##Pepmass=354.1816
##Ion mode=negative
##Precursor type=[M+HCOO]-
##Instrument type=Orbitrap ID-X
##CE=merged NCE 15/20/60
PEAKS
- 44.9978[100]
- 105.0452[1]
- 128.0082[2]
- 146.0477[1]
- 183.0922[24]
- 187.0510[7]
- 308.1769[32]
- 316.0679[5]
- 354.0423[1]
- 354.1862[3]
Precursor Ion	C20H24N3O3-
Neutral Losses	CH2O2 (formic acid from the adduct) to 308.1769
Formula	C19H23N3O
Rdbe	10
Smiles	C(=O)(Nc1ccc(Nc2ccccc2)cc1)NC1CCCCC1
Name	N-(4-anilinophenyl)-N'-cyclohexylurea
